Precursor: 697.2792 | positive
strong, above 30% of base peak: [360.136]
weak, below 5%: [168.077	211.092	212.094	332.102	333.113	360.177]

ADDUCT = [2M+Na]+
FORMULA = C16H23N3O3S
RDBE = 7
SMILES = CCOc1ncccc1C(=O)N1CSCC1C(=O)N(CC)CC
INSTRUMENT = Bruker timsTOF Pro 2
COLLISION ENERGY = stepped 20/40/60 eV
CCS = 246.0
